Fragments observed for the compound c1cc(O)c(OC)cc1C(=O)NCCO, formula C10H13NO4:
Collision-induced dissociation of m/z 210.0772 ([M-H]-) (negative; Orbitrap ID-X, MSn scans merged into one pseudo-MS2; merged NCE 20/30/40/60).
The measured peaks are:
        mz height (%)
---------------------
  195.0533        100
  164.0352         38
  210.0762         21
  108.0216         15
   41.9983         12
  165.0430          7
  137.0481          6
  136.0165          4
  178.0507          3
  122.0247          2
  109.0294          2
   93.0346          2
  121.0295          2
